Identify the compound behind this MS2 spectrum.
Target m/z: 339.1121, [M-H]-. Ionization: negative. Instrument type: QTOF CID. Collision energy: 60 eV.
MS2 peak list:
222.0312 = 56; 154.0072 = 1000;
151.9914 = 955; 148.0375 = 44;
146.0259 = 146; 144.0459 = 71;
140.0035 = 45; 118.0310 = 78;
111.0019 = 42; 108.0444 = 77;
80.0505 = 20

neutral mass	340.1190
fragments	154.0072 C7H5ClNO-; 151.9914 C7H3ClNO-; 146.0259 C8H4NO2-; 118.0310 C7H4NO-; 108.0444 C6H6NO-
formula	C16H21ClN2O4
smiles	COCCN1CC(C(=O)NCc2ccc(OC)c(Cl)c2)CC1=O
